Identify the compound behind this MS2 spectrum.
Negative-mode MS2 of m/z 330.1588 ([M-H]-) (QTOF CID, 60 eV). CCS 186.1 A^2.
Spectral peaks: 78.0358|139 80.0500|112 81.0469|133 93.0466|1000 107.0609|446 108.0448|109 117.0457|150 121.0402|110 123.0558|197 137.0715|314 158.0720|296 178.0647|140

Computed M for [M-H]-: 330.1588 + 1.0073 = 331.1661
Tolerance 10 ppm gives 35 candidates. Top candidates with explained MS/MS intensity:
C14H26N3O4P 0.0 ppm, 96%
C13H22FN5O4 +1.5 ppm, 96%
C16H21N5O3 +4.9 ppm, 96%
C13H25N5O3S -5.2 ppm, 96%
Result: C16H21N5O3 (+4.9 ppm, RDBE 9). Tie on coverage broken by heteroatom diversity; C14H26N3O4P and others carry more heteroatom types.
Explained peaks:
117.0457 C7H5N2-, loss of C9H15N3O3
93.0466 C5H5N2-, loss of C11H15N3O3
81.0469 C4H5N2-, loss of C12H15N3O3
80.0500 C5H6N-, loss of C11H14N4O3
78.0358 C5H4N-, loss of C11H16N4O3
Matched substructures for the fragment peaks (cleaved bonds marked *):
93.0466 *Nc1ccnc(*)c1
81.0469 *NC1CCN(*)C1
80.0500 *c1ccnc(*)c1
78.0358 *c1ccnc(*)c1
Formula C16H21N5O3 - structure Cn1c(N2CCC(Nc3ccnc(CO)c3)C2)cc(=O)n(C)c1=O.
